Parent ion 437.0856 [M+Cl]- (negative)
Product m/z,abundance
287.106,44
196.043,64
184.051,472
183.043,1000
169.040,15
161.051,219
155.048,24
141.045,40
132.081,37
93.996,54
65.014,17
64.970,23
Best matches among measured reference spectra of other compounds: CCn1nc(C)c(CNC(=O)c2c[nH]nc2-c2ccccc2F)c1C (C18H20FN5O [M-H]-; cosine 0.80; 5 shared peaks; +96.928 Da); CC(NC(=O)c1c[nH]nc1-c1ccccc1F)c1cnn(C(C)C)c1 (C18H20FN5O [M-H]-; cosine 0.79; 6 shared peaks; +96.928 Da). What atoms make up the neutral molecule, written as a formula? C19H19FN4O3S. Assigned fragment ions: 196.043 C9H10NO2S-, 184.051 C10H6N3O-, 132.081 C9H10N-, 93.996 CH4NO2S-. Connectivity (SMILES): S(=O)(=O)(NC)c1cccc(C(C)NC(=O)c2cn[nH]c2-c2ccccc2F)c1. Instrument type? Orbitrap ID-X. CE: NCE 60%.
